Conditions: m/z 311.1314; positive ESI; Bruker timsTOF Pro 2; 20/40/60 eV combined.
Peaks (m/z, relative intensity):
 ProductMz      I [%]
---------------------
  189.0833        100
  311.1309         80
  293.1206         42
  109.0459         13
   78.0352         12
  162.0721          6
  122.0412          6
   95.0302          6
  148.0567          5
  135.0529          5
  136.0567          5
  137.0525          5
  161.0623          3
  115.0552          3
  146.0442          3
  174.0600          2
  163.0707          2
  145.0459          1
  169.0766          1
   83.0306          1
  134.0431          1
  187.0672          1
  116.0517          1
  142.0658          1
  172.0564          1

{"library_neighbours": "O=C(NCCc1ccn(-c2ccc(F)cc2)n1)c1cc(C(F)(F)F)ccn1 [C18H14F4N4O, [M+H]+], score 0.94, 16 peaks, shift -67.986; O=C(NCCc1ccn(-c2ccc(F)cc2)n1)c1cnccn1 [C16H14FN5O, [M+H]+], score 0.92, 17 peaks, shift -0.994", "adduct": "[M+H]+", "formula": "C17H15FN4O", "neutral_losses": "H2O (water) to 293.1206", "diagnostic_ions": "109.0459 = fluorobenzyl", "groups": "amide, benzene ring, pyridine, pyrazole, aryl fluoride", "smiles": "O=C(NCCc1ccn(-c2ccc(F)cc2)n1)c1ccccn1"}
